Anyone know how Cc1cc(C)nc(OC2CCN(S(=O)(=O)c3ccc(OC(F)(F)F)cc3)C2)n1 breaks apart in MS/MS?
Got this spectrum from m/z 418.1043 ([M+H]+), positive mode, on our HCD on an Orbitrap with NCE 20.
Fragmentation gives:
125.0705 100
224.9826 5
294.0407 45
418.1039 16
